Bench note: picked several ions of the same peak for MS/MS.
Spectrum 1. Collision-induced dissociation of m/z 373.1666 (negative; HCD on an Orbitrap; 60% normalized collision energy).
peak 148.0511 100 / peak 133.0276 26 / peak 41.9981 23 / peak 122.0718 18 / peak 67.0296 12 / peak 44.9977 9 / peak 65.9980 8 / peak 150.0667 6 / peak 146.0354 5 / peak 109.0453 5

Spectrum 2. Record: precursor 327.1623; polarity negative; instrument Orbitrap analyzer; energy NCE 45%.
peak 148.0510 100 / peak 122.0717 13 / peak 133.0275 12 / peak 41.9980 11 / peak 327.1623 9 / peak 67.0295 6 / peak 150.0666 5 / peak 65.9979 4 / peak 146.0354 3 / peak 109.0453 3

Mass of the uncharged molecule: 328.1684 from 373.1666 as [M+HCOO]-; 328.1696 from 327.1623 as [M-H]-.
{"formula": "C18H21FN4O", "fragments": "from the [M+HCOO]- precursor, 148.0511 C7H6N3O-; 133.0276 C6H3N3O-; 122.0718 C6H8N3-; 67.0296 C3H3N2-; 41.9981 CNO-", "smiles": "c1(NC(=O)N2CCC(Cc3ccc(F)cc3)C2)cnc(CC)nc1"}
